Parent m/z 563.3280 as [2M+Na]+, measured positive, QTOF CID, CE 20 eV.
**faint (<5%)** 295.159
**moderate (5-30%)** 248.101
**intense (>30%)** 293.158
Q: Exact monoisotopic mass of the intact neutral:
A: 270.1692
Q: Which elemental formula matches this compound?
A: C12H22N4O3
Q: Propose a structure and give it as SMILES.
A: CCNC(=O)NC(=O)CN(C)C1CCCCNC1=O
